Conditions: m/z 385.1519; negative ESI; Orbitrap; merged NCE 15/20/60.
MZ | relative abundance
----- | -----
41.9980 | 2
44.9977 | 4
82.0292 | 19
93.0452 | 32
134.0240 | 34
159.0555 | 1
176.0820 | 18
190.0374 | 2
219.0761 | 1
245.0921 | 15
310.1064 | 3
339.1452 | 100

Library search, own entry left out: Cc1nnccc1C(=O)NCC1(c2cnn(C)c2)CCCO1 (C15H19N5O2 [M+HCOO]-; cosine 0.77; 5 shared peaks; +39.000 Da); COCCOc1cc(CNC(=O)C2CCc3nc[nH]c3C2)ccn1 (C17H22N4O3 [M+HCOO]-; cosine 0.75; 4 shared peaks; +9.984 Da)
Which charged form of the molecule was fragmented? [M+HCOO]-
Anyone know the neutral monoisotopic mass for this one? 340.1535
Elemental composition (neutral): C18H20N4O3
Note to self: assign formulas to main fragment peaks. 339.1452 C18H19N4O3-, 245.0921 C13H13N2O3-, 93.0452 C5H5N2-, 82.0292 C4H4NO-
Neutral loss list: CH2O2 (formic acid from the adduct) to 339.1452
Can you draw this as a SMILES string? CCOc1ccc(NC(=O)N2CCN(c3cccnc3)C(=O)C2)cc1
